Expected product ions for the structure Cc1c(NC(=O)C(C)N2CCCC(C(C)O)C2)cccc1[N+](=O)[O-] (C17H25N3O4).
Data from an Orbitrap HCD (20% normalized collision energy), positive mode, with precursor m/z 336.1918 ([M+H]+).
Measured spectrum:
mass	RelativeIntensity (%)	Ion
138.1275	3	C9H16N+
156.1381	82	C9H18NO+
250.1183	5	C12H16N3O3+
318.1807	5	C17H24N3O3+
336.1912	100	C17H26N3O4+
